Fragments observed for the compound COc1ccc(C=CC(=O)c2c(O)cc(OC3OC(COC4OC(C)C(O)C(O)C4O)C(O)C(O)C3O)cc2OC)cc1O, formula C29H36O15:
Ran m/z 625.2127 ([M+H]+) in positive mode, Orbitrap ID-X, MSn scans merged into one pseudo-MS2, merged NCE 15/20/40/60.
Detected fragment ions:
|mass|Abund|assignment|
|:---|:---|:---|
|153.0183|100|C7H5O4+|
|317.1021|56|C17H17O6+|
|191.0704|35|C11H11O3+|
|71.0490|29|C4H7O+|
|85.0282|26|C4H5O2+|
|171.0289|23|C7H7O5+|
|129.0542|18|C6H9O3+|
|67.0179|16|C4H3O+|
